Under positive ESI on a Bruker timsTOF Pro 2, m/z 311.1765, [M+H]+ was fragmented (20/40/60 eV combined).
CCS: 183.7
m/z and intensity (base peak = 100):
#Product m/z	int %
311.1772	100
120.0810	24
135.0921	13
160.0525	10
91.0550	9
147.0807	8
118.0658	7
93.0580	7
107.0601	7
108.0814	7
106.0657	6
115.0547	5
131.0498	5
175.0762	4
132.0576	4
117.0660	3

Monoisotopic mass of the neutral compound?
310.1681
Parent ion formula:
C19H23N2O2+
What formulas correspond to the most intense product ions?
160.0525 C10H8O2+; 147.0807 C10H11O+; 135.0921 C8H11N2+; 120.0810 C8H10N+; 91.0550 C7H7+
Note: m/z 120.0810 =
C8H10N+
Loss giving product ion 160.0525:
C9H15N2
Any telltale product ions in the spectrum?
91.0550 = benzyl/tropylium
Which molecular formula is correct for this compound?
C19H22N2O2
Total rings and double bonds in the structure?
10
Functional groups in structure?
amide, methoxy, benzene ring, pyridine
Propose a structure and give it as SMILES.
CCc1cnccc1CNC(=O)C1CC1c1ccccc1OC
